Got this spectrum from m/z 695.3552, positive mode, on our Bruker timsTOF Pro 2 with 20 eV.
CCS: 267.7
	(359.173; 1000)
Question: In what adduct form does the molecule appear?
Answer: [2M+Na]+
Question: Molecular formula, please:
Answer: C21H24N2O2
